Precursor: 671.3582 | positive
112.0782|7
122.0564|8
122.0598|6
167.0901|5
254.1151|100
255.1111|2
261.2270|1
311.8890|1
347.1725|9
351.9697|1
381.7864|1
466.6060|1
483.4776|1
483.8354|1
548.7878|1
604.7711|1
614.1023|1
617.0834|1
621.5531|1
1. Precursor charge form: [2M+Na]+
2. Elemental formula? C20H24N2O2
3. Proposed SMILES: Cc1ccc(C(=O)N2CCC(O)(Cc3ccccn3)CC2)cc1C
4. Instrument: Bruker timsTOF Pro 2
5. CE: 60 eV
6. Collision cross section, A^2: 279.0
